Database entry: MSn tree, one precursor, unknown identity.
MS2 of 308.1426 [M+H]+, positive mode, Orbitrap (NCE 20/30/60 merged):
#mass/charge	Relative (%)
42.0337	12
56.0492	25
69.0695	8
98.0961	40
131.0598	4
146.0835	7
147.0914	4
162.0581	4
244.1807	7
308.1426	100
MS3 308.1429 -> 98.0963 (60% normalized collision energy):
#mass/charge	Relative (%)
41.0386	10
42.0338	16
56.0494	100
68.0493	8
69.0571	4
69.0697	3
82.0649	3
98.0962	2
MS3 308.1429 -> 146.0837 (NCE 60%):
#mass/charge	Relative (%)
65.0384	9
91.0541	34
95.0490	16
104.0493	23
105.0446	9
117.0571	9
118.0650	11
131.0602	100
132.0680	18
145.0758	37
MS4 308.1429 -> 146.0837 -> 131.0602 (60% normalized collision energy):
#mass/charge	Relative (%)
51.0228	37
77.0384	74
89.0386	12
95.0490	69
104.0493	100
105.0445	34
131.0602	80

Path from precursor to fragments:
C15H22N3O2S+ -(C9H10N2O2S)-> C6H12N+
C15H22N3O2S+ -(C6H12NO2S)-> C9H10N2+ -(CH3)-> C8H7N2+
{"formula": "C15H21N3O2S", "smiles": "Cc1cc2ncn(S(=O)(=O)N3CCC(C)CC3)c2cc1C"}
